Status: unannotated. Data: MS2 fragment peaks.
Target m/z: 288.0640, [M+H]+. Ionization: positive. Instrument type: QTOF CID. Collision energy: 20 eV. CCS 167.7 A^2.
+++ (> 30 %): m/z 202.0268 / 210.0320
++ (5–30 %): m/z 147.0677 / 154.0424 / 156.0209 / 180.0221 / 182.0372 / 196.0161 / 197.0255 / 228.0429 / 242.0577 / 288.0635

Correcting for [M+H]+, the parent compound comes out at 288.0640 - 1.0073 = 287.0567 Da.
45 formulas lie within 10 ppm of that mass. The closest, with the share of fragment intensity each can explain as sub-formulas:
C11H6FN7O2 +0.1 ppm, 100%
C12H14ClNO5 +2.3 ppm, 100%
C11H14NO6P +3.0 ppm, 100%
C10H10FN3O6 +4.7 ppm, 100%
In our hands C12H14ClNO5 and C11H6FN7O2 covered the product ions equally; we went with C12H14ClNO5 (+2.3 ppm, RDBE 6).
Top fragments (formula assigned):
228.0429 C10H11ClNO3+, loss of acetic acid (C2H4O2)
210.0320 C10H9ClNO2+, loss of C2H6O3
202.0268 C8H9ClNO3+, loss of C4H6O2
182.0372 C9H9ClNO+, loss of C3H6O4
147.0677 C9H9NO+, loss of C3H6ClO4
Product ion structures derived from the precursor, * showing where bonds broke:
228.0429 *Oc1ccc(NC(=O)C(C)OC)cc1Cl
210.0320 *c1ccc(NC(=O)C(C)OC)cc1Cl
202.0268 *Nc1ccc(OCC(=O)O)c(Cl)c1
182.0372 *c1ccc(NC(=O)C(*)C)cc1Cl
Thus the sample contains 2-[2-chloro-4-(2-methoxypropanamido)phenoxy]acetic acid (C12H14ClNO5), drawn as CC(OC)C(=O)Nc1ccc(OCC(=O)O)c(Cl)c1.
